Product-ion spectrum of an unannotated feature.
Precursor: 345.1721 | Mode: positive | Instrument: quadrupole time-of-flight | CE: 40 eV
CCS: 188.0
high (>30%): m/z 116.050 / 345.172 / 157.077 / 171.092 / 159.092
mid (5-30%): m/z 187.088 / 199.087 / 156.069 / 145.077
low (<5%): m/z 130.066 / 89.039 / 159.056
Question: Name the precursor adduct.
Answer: [M+H]+
Question: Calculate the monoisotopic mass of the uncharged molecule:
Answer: 344.1637
Question: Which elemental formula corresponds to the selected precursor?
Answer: C21H21N4O+
Question: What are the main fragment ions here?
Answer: 171.092 C11H11N2+, 157.077 C10H9N2+, 116.050 C8H6N+
Question: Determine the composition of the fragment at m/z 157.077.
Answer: C10H9N2+
Question: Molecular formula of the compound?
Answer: C21H20N4O
Question: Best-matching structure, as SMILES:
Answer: CN(Cc1ccc(C#N)cc1)C(=O)Cn1c(C2CC2)nc2ccccc21
